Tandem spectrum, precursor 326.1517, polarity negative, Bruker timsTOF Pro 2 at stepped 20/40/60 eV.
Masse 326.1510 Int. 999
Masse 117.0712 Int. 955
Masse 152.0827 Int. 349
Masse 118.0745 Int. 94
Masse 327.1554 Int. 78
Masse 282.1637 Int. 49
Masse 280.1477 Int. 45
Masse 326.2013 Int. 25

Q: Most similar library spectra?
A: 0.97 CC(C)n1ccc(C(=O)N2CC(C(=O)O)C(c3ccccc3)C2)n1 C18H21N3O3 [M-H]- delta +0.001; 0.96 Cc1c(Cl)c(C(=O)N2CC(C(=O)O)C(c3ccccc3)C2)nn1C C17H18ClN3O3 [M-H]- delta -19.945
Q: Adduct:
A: [M-H]-
Q: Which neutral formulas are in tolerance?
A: C12H27Cl2N5O (-0.9 ppm), C18H21N3O3 (+2.1 ppm), C16H23F2N3S (+2.8 ppm), C18H21F4N (-6.2 ppm); 36 CHNOPSFCl formulas within 10 ppm
Q: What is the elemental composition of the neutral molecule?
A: C18H21N3O3
Q: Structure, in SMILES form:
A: Cc1nn(C)c(C)c1C(=O)N1CC(C(=O)O)C(c2ccccc2)C1
